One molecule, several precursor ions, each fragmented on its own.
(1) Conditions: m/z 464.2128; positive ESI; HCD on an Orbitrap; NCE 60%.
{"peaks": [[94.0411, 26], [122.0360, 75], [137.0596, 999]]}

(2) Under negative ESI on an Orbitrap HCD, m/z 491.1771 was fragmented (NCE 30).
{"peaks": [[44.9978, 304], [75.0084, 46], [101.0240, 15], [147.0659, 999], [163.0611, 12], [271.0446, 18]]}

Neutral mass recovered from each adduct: 446.1790 from 464.2128 as [M+NH4]+; 446.1789 from 491.1771 as [M+HCOO]-.
What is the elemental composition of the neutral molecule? C20H30O11. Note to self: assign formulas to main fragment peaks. from the [M+NH4]+ precursor, 137.0596 C8H9O2+; 122.0360 C7H6O2+. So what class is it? Benzenoids > Benzene and substituted derivatives. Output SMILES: C1(CO)OC(Oc2ccc(COC(=O)C(O)C(C)(O)CC)cc2OC)C(O)C(O)C1O.
